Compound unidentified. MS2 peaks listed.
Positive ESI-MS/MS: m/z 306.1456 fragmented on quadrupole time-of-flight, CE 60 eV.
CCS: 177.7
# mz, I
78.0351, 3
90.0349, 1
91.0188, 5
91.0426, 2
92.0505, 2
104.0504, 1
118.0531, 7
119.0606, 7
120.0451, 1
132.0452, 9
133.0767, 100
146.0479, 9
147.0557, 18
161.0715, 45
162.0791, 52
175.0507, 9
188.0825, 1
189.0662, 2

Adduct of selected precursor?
[M+H]+
So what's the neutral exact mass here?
305.1376
Write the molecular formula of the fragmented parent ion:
C15H20N3O4+
Interpreted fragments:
175.0507 C9H7N2O2+; 162.0791 C9H10N2O+; 161.0715 C9H9N2O+; 147.0557 C8H7N2O+; 146.0479 C8H6N2O+; 133.0767 C8H9N2+; 132.0452 C8H6NO+; 119.0606 C7H7N2+
m/z 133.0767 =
C8H9N2+
Loss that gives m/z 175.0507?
C6H13NO2
Q: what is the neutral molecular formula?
C15H19N3O4
Double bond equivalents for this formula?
8
Q: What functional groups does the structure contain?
ester; amide; methoxy; aniline nitrogen; benzene ring
Annotated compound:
methyl 4-{[2-(dimethylamino)-1,3-benzoxazol-5-yl]formamido}butanoate
Enter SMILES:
c1(N(C)C)nc2cc(C(=O)NCCCC(=O)OC)ccc2o1
